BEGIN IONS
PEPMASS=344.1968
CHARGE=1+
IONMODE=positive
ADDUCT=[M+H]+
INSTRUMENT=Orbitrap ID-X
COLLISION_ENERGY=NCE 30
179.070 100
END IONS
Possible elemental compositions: C19H25N3O3 (-0.2 ppm), C10H27FN7O3P (-0.5 ppm), C11H29N5O5S (+1.7 ppm), C15H29F3NO2P (+2.1 ppm), C19H28ClF2N (+4.9 ppm); 19 CHNOPSFCl formulas within 5 ppm. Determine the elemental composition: C19H25N3O3. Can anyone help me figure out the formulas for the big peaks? 179.070 C10H11O3+. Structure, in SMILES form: COc1cc(C)c(C(=O)N2CCCC2c2c(C)n[nH]c2C)cc1OC.
